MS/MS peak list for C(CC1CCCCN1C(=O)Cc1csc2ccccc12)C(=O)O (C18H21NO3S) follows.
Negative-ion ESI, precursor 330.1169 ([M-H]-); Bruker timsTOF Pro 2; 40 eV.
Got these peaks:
110.0962 4 C7H12N-
138.0917 9 C8H12NO-
156.1027 100 C8H14NO2-
173.0064 7 C10H5OS-
CCS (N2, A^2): 254.3
